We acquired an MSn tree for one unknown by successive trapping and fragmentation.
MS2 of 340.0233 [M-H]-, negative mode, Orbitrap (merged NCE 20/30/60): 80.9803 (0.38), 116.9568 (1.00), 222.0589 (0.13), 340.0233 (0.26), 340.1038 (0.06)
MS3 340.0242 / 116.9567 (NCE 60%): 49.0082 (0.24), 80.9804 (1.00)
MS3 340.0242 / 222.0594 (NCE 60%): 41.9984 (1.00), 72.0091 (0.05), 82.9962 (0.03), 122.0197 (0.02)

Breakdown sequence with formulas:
C15H15ClNO2S2-, minus C11H13NO2S gives C4H2ClS-
C15H15ClNO2S2-, minus C4H3ClS gives C11H12NO2S-
Q: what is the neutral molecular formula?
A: C15H16ClNO2S2
Q: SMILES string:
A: C1CC(CNC(=O)c2ccc(Cl)s2)(c2ccsc2)CCO1
